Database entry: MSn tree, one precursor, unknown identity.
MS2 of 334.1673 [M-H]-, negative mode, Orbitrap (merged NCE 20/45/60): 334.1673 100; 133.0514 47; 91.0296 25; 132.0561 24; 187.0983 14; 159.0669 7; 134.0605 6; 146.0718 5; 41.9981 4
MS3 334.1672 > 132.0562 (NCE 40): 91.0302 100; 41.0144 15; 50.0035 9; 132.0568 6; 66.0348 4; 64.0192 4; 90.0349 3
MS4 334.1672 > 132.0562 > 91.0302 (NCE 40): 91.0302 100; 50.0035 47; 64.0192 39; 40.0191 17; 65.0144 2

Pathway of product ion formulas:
C19H20N5O- -(C12H14N2O)-> C7H6N3- -(C2H3N)-> C5H3N2-
- Molecular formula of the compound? C19H21N5O
- Suggested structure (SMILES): Cc1ccc(C(=O)N2CCC(Nc3ncnn4cccc34)CC2)cc1
